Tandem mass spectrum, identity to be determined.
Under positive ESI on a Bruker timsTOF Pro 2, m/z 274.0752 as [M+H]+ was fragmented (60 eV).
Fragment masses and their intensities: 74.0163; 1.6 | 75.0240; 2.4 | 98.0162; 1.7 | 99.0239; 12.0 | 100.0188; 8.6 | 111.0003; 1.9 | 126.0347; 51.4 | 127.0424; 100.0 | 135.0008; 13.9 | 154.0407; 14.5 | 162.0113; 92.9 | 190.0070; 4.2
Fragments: 162.0113 C9H5ClN+; 127.0424 C9H5N+; 126.0347 C9H4N+
Formula: C14H12ClN3O
Rdbe: 10
Groups: amide; nitrile; benzene ring; pyridine; aryl chloride
Smiles: CN(CCC#N)C(=O)c1cc(Cl)cc2cccnc12
